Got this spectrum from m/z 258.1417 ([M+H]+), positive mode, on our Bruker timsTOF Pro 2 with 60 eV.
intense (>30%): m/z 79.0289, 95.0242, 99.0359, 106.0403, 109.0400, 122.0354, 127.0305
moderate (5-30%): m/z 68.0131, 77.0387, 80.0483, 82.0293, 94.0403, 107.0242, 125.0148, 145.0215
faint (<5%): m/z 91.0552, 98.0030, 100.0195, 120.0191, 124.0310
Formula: C12H17F2N3O
Precursor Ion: C12H18F2N3O+
Fragments: 127.0305 C5H4FN2O+; 122.0354 C5H4N3O+; 109.0400 C5H5N2O+; 107.0242 C5H3N2O+; 106.0403 C5H4N3+; 99.0359 C4H4FN2+; 95.0242 C4H3N2O+; 79.0289 C4H3N2+
Smiles: c1(C(=O)N2CCCCCCC2)c[nH]nc1C(F)F
Name: 1-[3-(difluoromethyl)-1H-pyrazole-4-carbonyl]azocane
